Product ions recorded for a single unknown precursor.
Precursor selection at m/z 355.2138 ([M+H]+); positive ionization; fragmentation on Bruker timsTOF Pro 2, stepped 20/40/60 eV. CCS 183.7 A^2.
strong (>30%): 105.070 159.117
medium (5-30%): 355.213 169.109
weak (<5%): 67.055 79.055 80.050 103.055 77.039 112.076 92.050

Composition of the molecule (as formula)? C20H26N4O2
Deduced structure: COC1CN(C(=O)C2(c3cccc(C)c3)CCCC2)CC1c1c[nH]nn1
